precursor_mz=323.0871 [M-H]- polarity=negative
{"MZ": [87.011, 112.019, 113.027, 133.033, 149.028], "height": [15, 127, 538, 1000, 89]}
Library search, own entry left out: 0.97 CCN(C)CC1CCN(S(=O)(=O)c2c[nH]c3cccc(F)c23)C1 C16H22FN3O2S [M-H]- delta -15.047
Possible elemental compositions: C15H17FN2O3S (0.0 ppm), C10H20F4N2OS2 (-2.9 ppm), C17H18ClFO3 (+4.7 ppm), C8H14F2N8O2S (+4.7 ppm), C14H20Cl2F2N2 (-8.6 ppm); 73 CHNOPSFCl formulas within 10 ppm
Chemical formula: C15H17FN2O3S
Interpreted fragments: 112.019 C8H2N-
Annotation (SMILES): S(=O)(=O)(c1c[nH]c2cccc(F)c12)N1CCOCC12CCC2
Instrument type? Bruker timsTOF Pro 2
Energy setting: 60 eV
CCS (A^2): 250.9
